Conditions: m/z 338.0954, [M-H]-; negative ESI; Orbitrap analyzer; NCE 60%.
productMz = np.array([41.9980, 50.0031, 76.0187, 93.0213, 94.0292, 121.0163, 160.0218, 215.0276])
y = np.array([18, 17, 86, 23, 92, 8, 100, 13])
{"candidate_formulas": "C12H19ClF5NO2 (+0.7 ppm), C10H21N5O4S2 (-2.4 ppm), C18H17N3O2S (-4.3 ppm); 36 CHNOPSFCl formulas within 5 ppm", "formula": "C18H17N3O2S", "fragments": "215.0276 C11H7N2OS-, 160.0218 C9H6NS-, 121.0163 C6H3NO2-, 94.0292 C5H4NO-, 93.0213 C5H3NO-, 76.0187 C5H2N-, 41.9980 CNO-", "diagnostic_ions": "41.9980 = cyanate", "smiles": "CCOc1ccc(C(=O)NCc2cncc(-c3cccs3)c2)cn1"}
